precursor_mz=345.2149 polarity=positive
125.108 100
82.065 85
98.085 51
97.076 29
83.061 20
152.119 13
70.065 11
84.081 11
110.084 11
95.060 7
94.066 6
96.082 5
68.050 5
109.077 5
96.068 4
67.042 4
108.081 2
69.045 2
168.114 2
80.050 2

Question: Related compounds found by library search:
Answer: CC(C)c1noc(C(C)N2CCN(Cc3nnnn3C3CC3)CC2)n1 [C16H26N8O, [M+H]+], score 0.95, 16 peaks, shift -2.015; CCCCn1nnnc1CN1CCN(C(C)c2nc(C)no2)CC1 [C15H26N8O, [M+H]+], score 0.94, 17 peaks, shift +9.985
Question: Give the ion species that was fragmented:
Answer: [M+H]+
Question: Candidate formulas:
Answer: C16H24N8O (+0.9 ppm), C16H32F3O2P (-4.6 ppm), C11H24F4N8 (+4.7 ppm), C10H26F2N8O3 (-5.7 ppm), C16H29FN4OS (+8.8 ppm); 26 CHNOPSFCl formulas within 10 ppm
Question: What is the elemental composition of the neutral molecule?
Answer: C16H24N8O
Question: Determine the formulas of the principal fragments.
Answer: 125.108 C7H13N2+; 98.085 C5H10N2+; 82.065 C5H8N+
Question: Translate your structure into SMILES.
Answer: CC(c1nc(C2CC2)no1)N1CCN(Cc2nnnn2C2CC2)CC1
Question: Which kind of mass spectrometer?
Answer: Bruker timsTOF Pro 2
Question: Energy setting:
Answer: 60 eV
Question: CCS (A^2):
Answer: 184.6
